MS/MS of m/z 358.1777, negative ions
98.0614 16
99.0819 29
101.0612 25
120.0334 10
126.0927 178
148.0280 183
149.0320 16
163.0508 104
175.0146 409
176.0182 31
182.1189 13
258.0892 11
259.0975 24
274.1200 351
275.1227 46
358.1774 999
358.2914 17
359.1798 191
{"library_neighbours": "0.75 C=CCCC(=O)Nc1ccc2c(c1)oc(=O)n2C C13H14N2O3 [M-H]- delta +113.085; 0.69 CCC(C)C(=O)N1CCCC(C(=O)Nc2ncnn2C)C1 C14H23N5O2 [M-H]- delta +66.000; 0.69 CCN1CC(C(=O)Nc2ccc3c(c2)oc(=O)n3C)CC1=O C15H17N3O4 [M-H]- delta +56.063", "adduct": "[M-H]-", "candidate_formulas": "C19H25N3O4 (+1.3 ppm), C10H24F3N9S (+6.2 ppm), C11H26FN5O7 (+9.3 ppm), C16H26F5NO2 (-9.4 ppm); 49 CHNOPSFCl formulas within 10 ppm", "formula": "C19H25N3O4", "fragments": "274.1200 C14H16N3O3-, 175.0146 C8H3N2O3-, 163.0508 C8H7N2O2-, 148.0280 C7H4N2O2-, 126.0927 C7H12NO-", "smiles": "CCC(C)C(=O)N1CCCC(C(=O)Nc2ccc3c(c2)oc(=O)n3C)C1", "instrument": "Bruker timsTOF Pro 2", "collision_energy": "stepped 20/40/60 eV", "ccs": "194.2"}
